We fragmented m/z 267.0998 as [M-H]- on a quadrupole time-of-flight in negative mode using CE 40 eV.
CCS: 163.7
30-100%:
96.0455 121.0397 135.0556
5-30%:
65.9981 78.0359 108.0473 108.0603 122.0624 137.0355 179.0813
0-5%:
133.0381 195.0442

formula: C12H16N2O5
smiles: C(=O)(O)C1CN(C(=O)c2c(C)noc2C)CC(C)O1
